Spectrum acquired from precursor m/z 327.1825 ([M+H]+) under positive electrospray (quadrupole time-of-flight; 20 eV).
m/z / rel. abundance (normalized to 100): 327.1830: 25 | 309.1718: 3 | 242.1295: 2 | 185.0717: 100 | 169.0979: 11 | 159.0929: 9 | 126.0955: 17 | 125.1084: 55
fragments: 185.0717 C11H9N2O+; 169.0979 C8H13N2O2+; 125.1084 C7H13N2+
formula: C18H22N4O2
groups: amide, lactam, benzene ring, pyrazole
smiles: Cc1ccccc1-n1cc(C(=O)NC(C)CN2CCCC2=O)cn1
